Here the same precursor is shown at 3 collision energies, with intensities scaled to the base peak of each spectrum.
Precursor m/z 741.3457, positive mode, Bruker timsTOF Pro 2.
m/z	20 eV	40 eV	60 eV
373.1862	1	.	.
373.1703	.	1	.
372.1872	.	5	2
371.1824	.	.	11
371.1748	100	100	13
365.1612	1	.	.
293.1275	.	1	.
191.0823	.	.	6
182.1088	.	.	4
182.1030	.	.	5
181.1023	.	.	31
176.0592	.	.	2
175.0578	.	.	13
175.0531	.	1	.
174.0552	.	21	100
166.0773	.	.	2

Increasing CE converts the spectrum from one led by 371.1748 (C24H23N2O2+) to one led by 174.0552 (C10H8NO2+).
How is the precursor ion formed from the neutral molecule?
[2M+H]+
Major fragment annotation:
371.1748 C24H23N2O2+, 181.1023 C14H13+, 174.0552 C10H8NO2+
State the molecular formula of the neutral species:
C24H22N2O2
Candidate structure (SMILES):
O=C1CCc2cc(C(=O)NCC(c3ccccc3)c3ccccc3)ccc2N1
Identity:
N-(2,2-diphenylethyl)-2-oxo-1,2,3,4-tetrahydroquinoline-6-carboxamide
